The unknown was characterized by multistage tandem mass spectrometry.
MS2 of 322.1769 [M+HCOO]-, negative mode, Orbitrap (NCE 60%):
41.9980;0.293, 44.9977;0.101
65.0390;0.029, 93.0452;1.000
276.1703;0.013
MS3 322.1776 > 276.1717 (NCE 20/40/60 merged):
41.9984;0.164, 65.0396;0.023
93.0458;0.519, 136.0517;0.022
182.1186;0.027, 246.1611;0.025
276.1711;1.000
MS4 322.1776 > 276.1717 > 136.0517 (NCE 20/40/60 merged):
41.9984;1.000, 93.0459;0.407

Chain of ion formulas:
C16H24N3O4- -(CH2O2)-> C15H22N3O2- -(C9H16O)-> C6H6N3O-
formula: C15H23N3O2
smiles: Cc1nnccc1C(=O)NC1(CO)CCCCCCC1
